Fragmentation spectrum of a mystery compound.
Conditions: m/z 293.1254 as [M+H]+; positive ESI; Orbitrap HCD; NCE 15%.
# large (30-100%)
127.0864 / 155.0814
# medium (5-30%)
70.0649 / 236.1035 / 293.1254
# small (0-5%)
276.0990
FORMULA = C13H16N4O4
SMILES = c1([N+](=O)[O-])ccc(NC(=O)C2CCCN2C(=O)CN)cc1
NAME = Glycyl-N-(4-nitrophenyl)-L-prolinamide
